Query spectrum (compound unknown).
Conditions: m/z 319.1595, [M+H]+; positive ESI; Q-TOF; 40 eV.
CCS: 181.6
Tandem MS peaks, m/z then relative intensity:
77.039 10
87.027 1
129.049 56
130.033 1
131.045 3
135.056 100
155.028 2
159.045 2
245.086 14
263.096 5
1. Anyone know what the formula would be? C16H22N4OS
2. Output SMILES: Cc1nc(NC(=O)c2cc(C3CC3)n(C(C)(C)C)n2)sc1C
